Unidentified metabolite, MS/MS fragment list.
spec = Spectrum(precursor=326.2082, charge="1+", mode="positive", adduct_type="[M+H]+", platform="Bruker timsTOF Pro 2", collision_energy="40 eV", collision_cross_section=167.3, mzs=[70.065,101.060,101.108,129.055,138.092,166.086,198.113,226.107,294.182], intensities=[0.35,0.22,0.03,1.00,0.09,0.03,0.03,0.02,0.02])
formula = C16H27N3O4
smiles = COC(=O)CC(C)C(=O)N1CCCC1C(=O)N1CCN(C)CC1
